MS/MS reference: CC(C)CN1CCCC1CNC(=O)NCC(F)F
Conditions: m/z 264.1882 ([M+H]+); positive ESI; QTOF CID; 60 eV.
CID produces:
  [67.0544, 9] "C5H7+"
  [69.0574, 4] "C4H7N+"
  [82.0653, 9] "C5H8N+"
  [84.0810, 100] "C5H10N+"
  [86.0962, 4] "C5H12N+"
  [88.0199, 7] "C3H3FNO+"
  [127.0872, 4] "C6H11N2O+"
  [140.1439, 7] "C9H18N+"
CCS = 157.7
